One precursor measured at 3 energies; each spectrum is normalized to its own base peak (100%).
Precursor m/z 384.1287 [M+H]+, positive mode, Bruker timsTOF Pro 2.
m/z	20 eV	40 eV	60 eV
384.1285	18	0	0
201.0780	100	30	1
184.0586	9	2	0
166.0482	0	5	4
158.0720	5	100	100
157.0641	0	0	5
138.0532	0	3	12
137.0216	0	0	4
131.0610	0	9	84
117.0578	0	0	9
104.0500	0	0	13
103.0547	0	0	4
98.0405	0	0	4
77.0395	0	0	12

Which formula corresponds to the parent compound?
C16H16F3N5O3
Any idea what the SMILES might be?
O=C(O)C1CN(C(=O)NCc2ncnn2-c2ccccc2)CC1C(F)(F)F
